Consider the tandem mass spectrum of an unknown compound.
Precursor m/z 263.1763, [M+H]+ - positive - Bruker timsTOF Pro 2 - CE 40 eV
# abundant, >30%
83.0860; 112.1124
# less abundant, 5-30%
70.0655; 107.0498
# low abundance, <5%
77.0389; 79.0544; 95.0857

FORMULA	C15H22N2O2
SMILES	CC1(C)CNCCC1NC(=O)COc1ccccc1
